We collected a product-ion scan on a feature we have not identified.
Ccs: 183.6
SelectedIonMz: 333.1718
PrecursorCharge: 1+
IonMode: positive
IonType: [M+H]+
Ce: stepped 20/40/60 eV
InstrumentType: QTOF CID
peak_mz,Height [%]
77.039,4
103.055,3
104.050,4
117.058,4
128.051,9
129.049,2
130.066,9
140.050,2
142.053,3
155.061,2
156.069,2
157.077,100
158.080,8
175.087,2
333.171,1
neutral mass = 332.1637
precursor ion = C20H21N4O+
fragments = 157.077 C10H9N2+; 130.066 C9H8N+; 128.051 C9H6N+; 117.058 C8H7N+; 77.039 C6H5+
diagnostic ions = 77.039 = phenyl
formula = C20H20N4O
rdbe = 13
groups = amide; tertiary amine; benzene ring; pyrazole
smiles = NC(=O)C1Cc2ccccc2CN1Cc1cnn(-c2ccccc2)c1
